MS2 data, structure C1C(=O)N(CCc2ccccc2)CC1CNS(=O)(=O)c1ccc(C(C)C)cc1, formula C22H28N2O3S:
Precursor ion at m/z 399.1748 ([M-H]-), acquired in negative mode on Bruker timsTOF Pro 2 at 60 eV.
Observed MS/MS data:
strong (>30%): 198.0592 [C9H12NO2S-] 134.0981 [C9H12N-]
medium (5-30%): 183.0490 [C9H11O2S-] 183.0353 [C8H9NO2S-] 182.0284 [C8H8NO2S-] 79.9820 [H2NO2S-] 118.0659 [C8H8N-] 119.0866 [C9H11-] 78.9740 [HNO2S-]
weak (<5%): 135.0808
CCS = 204.1
